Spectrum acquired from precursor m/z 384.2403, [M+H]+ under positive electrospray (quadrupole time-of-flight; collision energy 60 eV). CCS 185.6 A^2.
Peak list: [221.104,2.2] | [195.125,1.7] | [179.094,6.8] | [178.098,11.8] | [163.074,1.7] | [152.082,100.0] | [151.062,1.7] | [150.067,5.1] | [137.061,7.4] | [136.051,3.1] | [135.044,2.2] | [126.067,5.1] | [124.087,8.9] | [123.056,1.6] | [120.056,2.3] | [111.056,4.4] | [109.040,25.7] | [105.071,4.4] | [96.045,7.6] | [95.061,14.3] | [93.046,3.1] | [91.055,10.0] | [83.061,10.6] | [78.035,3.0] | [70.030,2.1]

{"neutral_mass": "383.2321", "precursor_ion": "C21H30N5O2+", "fragments": "178.098 C9H12N3O+; 152.082 C7H10N3O+; 109.040 C5H5N2O+; 95.061 C5H7N2+; 83.061 C4H7N2+", "diagnostic_ions": "91.055 = benzyl/tropylium", "formula": "C21H29N5O2", "rdbe": "10", "groups": "methoxy; aniline nitrogen; urea; benzene ring; piperazine; pyrimidine", "smiles": "COc1ccnc(N2CCN(C(=O)NCC(C)(C)Cc3ccccc3)CC2)n1"}
